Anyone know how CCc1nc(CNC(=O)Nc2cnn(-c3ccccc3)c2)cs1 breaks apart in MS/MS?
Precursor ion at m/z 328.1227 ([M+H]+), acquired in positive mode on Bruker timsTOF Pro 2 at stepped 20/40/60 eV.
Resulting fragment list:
mass/charge | 328.124 | 186.067 | 169.044 | 160.088 | 143.064 | 126.038 | 104.050 | 70.995
rel_int | 7 | 10 | 7 | 8 | 52 | 100 | 3 | 8
assignment | C16H18N5OS+ | C10H8N3O+ | C7H9N2OS+ | C9H10N3+ | C6H11N2S+ | C6H8NS+ | - | -
CCS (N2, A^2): 184.8
